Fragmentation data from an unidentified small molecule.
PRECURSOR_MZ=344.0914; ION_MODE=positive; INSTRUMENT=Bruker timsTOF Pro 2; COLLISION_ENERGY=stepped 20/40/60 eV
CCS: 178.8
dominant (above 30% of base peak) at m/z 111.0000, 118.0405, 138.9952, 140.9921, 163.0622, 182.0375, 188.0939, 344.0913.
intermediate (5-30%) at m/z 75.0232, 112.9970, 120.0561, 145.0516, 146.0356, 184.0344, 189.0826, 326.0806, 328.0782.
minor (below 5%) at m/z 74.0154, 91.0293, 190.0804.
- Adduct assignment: [M+H]+
- Formula, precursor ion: C16H15ClN5O2+
- Which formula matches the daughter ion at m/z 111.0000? C6H4Cl+
- Write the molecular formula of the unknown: C16H14ClN5O2
- Please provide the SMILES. O=C(NCCNC(=O)c1nccn2ccnc12)c1ccc(Cl)cc1
